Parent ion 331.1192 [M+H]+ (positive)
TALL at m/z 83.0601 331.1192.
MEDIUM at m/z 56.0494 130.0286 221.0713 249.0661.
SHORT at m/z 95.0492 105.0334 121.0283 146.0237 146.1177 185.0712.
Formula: C19H14N4O2
Precursor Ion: C19H15N4O2+
Diagnostic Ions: 105.0334 = benzoyl
Smiles: O=C1NC2CCc3nc4ccccc4c(=O)n3C2=Nc2ccccc21
Name: Auranthine
Instrument: Orbitrap ID-X
Collision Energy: NCE 20/30/60 merged
